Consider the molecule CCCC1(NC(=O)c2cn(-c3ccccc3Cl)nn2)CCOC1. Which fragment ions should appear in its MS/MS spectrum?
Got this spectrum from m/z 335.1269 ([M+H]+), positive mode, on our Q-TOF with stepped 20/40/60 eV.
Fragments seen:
mz 111.000 intens 10 = C6H4Cl+, mz 113.097 intens 32 = C7H13O+, mz 117.058 intens 38, mz 123.000 intens 13, mz 132.069 intens 9, mz 150.011 intens 33, mz 152.027 intens 42, mz 178.006 intens 100
mz 195.033 intens 19, mz 223.039 intens 39 = C9H8ClN4O+, mz 335.128 intens 63 = C16H20ClN4O2+
CCS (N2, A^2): 179.0
